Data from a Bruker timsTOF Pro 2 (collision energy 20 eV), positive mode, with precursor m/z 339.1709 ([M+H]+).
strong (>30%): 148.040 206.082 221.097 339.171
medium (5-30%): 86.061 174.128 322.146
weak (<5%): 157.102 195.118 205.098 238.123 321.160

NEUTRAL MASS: 338.1630
PRECURSOR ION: C20H23N2O3+
FRAGMENTS: 221.097 C16H13O+, 206.082 C11H12NO3+, 148.040 C8H6NO2+
FORMULA: C20H22N2O3
RDBE: 11
GROUPS: amide, benzene ring, morpholine
SMILES: Cc1ccccc1C1CN(C(=O)c2ccc(C(N)=O)cc2)C(C)CO1
